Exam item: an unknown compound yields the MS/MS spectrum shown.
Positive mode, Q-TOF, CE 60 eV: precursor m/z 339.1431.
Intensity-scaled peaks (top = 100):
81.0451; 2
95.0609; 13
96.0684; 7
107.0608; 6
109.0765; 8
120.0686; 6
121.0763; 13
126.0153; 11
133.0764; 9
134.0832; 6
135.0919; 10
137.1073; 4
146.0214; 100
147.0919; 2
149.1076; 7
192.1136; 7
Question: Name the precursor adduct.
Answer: [M+H]+
Question: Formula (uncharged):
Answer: C16H17F3N4O
Question: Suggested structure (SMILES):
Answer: Cn1ccnc1C1CCCN(C(=O)c2ncccc2C(F)(F)F)C1
